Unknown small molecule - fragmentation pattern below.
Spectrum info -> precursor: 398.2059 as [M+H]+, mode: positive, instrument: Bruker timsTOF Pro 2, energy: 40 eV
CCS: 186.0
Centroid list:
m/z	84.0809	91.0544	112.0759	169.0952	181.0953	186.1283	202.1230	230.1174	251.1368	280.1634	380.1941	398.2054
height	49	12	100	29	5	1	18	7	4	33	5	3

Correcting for [M+H]+, the parent compound comes out at 398.2059 - 1.0073 = 397.1986 Da.
10 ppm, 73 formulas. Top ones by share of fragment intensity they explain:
C15H24FN9O3 0.0 ppm, 100%
C20H26F3N3O2 +2.3 ppm, 100%
C18H23N9O2 +2.9 ppm, 100%
Same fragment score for C20H26F3N3O2 and C18H23N9O2; reported formula C20H26F3N3O2 (error +2.3 ppm, RDBE 8).
Identify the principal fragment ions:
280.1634 C12H21F3N3O+, loss of C8H6O
230.1174 C14H16NO2+, loss of C6H11F3N2
202.1230 C13H16NO+, loss of C7H11F3N2O
169.0952 C6H12F3N2+, loss of C14H15NO2
112.0759 C6H10NO+, loss of C14H17F3N2O
91.0544 C7H7+, loss of C13H20F3N3O2; benzyl/tropylium
84.0809 C5H10N+, loss of C15H17F3N2O2; tetrahydropyridinium (piperidine type)
Fragment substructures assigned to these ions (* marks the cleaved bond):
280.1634 *N1CCCC(C(=O)N2CCN(CC(F)(F)F)CC2)C1
230.1174 *C(=O)C1CCCN(C(=O)Cc2ccccc2)C1
202.1230 *C1CCCN(C(=O)Cc2ccccc2)C1
169.0952 *N1CCN(CC(F)(F)F)CC1
This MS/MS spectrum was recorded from O=C(Cc1ccccc1)N1CCCC(C(=O)N2CCN(CC(F)(F)F)CC2)C1, which has the formula C20H26F3N3O2.
